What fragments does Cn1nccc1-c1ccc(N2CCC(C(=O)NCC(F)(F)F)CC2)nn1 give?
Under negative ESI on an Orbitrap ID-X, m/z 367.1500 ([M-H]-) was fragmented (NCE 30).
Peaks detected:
large: 174.079 [C8H8N5-] 268.120 [C14H14N5O-]
medium: 192.064 [C8H9F3NO-] 242.141 [C13H16N5-] 367.150 [C16H18F3N6O-]
small: 76.000 [C2F2N-] 78.016 [C2H2F2N-] 279.136 [C15H15N6-] 307.131 [C16H15N6O-] 347.143 [C16H17F2N6O-]
